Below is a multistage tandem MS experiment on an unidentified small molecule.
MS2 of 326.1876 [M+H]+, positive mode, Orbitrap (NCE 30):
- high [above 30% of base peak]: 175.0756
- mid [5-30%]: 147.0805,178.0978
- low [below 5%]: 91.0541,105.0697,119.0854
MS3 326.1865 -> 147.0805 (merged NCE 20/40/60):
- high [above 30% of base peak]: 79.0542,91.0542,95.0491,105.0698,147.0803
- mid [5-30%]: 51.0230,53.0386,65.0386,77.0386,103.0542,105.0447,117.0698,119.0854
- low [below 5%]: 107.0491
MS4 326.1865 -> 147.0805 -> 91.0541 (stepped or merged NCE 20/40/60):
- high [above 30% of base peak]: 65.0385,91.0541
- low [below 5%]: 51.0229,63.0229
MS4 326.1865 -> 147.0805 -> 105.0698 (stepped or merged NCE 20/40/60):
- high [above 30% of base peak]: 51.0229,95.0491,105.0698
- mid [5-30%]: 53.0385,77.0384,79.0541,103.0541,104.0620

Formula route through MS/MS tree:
C19H24N3O2+ -(C9H13N3O)-> C10H11O+ -(C3H4O)-> C7H7+
C19H24N3O2+ -(C9H13N3O)-> C10H11O+ -(C2H2O)-> C8H9+
Formula: C19H23N3O2
Smiles: O=C(c1cc(C2CC2)oc1C1CC1)N1CCCC(c2ccn[nH]2)C1
